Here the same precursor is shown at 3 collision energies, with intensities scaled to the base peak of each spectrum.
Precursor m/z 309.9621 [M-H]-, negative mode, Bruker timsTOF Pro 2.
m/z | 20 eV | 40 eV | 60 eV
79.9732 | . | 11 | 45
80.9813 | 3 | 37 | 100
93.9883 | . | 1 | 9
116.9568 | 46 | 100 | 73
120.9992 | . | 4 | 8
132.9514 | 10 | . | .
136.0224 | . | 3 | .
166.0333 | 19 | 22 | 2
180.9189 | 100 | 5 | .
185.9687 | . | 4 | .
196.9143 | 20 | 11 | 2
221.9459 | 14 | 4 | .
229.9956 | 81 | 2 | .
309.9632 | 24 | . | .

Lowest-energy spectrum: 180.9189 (C4H2ClO2S2-) on top. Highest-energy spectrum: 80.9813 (C4HS-) on top.
Question: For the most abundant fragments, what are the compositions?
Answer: 229.9956 C8H8NO3S2-; 221.9459 C6H5ClNO2S2-; 180.9189 C4H2ClO2S2-; 116.9568 C4H2ClS-; 80.9813 C4HS-; 79.9732 C4S-
Question: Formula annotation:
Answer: C9H10ClNO5S2
Question: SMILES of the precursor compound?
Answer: O=S(=O)(c1ccc(Cl)s1)N1CCOCC1C(=O)O
